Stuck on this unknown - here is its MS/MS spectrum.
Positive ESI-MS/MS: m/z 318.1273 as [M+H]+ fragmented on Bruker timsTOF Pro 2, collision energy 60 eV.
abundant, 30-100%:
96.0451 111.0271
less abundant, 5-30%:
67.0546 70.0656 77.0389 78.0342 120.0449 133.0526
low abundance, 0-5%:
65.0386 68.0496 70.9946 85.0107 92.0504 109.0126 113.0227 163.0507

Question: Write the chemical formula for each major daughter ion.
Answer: 120.0449 C7H6NO+; 111.0271 C6H7S+; 96.0451 C5H6NO+; 78.0342 C5H4N+; 70.0656 C4H8N+
Question: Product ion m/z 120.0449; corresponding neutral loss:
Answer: C9H14N2OS
Question: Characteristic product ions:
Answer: 70.0656 = pyrrolinium (proline/pyrrolidine immonium)
Question: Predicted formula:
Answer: C16H19N3O2S
Question: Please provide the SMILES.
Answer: CC(NC(=O)N1CCC(Oc2cccnc2)C1)c1cccs1
Question: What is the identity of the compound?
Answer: 3-(pyridin-3-yloxy)-N-[1-(thiophen-2-yl)ethyl]pyrrolidine-1-carboxamide
